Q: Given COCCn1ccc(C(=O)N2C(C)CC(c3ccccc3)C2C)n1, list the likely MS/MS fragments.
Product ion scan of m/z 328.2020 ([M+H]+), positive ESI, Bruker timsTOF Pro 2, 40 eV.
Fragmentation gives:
91.055 4;
95.024 10;
115.055 4;
117.070 32;
131.086 3;
153.066 100;
159.117 3
